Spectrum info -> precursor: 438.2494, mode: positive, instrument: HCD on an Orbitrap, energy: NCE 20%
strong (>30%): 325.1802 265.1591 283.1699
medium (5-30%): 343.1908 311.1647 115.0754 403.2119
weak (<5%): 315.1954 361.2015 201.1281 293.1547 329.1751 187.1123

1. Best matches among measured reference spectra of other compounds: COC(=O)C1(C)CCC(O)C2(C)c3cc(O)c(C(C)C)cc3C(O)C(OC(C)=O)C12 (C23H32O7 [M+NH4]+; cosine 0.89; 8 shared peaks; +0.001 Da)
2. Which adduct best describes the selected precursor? [M+NH4]+
3. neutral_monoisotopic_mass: 420.2148
4. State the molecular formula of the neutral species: C23H32O7
5. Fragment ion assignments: 343.1908 C21H27O4+; 325.1802 C21H25O3+; 311.1647 C20H23O3+; 283.1699 C19H23O2+; 265.1591 C19H21O+
6. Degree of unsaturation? 8
7. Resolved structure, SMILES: COC(=O)C1(C)CCC(O)C2(C)c3c(O)cc(C(C)C)cc3C(O)C(OC(C)=O)C12
